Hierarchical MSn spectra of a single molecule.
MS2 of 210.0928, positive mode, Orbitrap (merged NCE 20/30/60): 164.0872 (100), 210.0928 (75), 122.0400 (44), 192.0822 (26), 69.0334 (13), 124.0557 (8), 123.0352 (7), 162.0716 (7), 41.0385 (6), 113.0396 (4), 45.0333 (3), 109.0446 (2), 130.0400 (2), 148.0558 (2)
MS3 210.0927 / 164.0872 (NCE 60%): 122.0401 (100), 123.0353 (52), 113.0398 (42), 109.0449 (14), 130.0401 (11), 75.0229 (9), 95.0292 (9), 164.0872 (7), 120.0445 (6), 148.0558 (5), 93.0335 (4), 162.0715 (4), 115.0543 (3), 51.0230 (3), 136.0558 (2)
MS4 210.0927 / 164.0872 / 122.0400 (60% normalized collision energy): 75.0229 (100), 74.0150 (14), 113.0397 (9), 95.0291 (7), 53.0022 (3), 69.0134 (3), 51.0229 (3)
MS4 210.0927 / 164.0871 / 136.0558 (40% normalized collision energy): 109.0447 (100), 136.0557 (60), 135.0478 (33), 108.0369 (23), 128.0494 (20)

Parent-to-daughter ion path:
C11H13FNO2+, minus CH2O2 gives C10H11FN+, minus C3H6 gives C7H5FN+
C11H13FNO2+, minus CH2O2 gives C10H11FN+, minus C2H4 gives C8H7FN+
- State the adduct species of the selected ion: [M+H]+
- Write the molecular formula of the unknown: C11H12FNO2
- Structure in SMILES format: O=C(O)C1CCN(c2ccccc2F)C1
- Best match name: 1-(2-fluorophenyl)pyrrolidine-3-carboxylic acid
